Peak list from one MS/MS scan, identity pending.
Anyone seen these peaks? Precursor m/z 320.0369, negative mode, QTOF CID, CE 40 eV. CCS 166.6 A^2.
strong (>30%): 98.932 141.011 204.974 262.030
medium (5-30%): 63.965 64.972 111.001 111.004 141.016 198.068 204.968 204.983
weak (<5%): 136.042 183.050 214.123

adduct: [M-H]-
formula: C12H16ClNO5S
smiles: CCCN(CC(=O)O)S(=O)(=O)c1cc(OC)ccc1Cl
